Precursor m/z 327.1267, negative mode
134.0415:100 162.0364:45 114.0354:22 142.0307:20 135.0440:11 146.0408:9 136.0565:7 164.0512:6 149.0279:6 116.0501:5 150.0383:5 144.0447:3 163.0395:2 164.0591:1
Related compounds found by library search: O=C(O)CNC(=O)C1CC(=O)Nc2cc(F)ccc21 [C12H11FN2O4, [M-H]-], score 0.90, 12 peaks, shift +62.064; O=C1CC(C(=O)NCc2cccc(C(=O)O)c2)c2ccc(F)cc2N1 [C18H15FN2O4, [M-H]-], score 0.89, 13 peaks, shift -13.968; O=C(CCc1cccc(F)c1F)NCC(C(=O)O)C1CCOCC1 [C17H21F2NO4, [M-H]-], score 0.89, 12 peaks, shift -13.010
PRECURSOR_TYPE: [M-H]-
Determine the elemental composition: C17H17FN4O2
Determine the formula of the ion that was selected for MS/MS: C17H16FN4O2-
Unsaturation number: 11
Structure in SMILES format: C#CCCC1(CCNC(=O)CC2C(=O)Nc3c(F)cccc32)N=N1
What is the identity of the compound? N-{2-[3-(but-3-yn-1-yl)-3H-diazirin-3-yl]ethyl}-2-(7-fluoro-2-oxo-2,3-dihydro-1H-indol-3-yl)acetamide
MS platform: Bruker timsTOF Pro 2
CE: 60 eV
CCS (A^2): 172.6
